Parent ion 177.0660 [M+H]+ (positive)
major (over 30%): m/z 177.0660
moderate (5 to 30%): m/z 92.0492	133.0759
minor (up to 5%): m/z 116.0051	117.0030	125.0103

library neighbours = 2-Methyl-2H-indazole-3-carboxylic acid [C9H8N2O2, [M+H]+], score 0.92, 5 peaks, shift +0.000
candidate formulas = C9H8N2O2 (+0.8 ppm)
formula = C9H8N2O2
fragments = 133.0759 C8H9N2+
neutral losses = CO2 (carbon dioxide) to 133.0759
smiles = Cc1[nH]nc2ccc(C(=O)O)cc12
instrument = Orbitrap ID-X
collision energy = 20% (normalized)
